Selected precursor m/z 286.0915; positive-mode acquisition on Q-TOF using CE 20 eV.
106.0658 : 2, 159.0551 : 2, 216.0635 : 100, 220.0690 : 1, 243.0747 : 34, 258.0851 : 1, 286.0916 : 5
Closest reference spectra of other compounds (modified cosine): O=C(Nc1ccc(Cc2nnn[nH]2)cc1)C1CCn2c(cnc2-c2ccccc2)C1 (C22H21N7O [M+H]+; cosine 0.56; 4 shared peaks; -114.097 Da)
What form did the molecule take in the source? [M+H]+
Exact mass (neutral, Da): 285.0837
Formulas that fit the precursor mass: C11H10F3N5O (+1.7 ppm), C13H16FNO3S (+2.6 ppm), C13H11N5O3 (-6.9 ppm), C12H19Cl2F2N (-7.1 ppm); 27 CHNOPSFCl formulas within 10 ppm
Formula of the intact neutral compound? C11H10F3N5O
Structure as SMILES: O=C(CC(F)(F)F)Nc1cccc(Cc2nn[nH]n2)c1
Name: 3,3,3-trifluoro-N-{3-[(2H-1,2,3,4-tetrazol-5-yl)methyl]phenyl}propanamide
